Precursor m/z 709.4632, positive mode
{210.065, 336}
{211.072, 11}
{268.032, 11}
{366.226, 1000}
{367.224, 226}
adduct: [2M+Na]+
formula: C19H29N5O
fragments: 366.226 C19H29N5NaO+, 210.065 C10H9N3NaO+
smiles: CN(C)CCC1CCN(C(=O)NCc2nc3ccccc3n2C)CC1
name: 4-[2-(dimethylamino)ethyl]-N-[(1-methyl-1H-1,3-benzodiazol-2-yl)methyl]piperidine-1-carboxamide
instrument: Bruker timsTOF Pro 2
collision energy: 40 eV
ccs: 277.4
